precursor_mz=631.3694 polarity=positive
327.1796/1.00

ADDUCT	[2M+Na]+
FORMULA	C16H24N4O2
PRECURSOR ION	C32H48N8NaO4+
INSTRUMENT	Bruker timsTOF Pro 2
COLLISION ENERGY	20 eV
CCS	244.3
